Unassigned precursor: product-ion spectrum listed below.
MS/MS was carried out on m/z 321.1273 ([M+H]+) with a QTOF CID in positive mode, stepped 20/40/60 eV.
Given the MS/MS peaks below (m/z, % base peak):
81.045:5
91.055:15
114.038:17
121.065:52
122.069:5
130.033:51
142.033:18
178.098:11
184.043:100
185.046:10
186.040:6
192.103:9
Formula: C16H20N2O3S
Smiles: Cc1c(C)sc(=O)n1CCC(=O)NCc1cccc(OC)c1
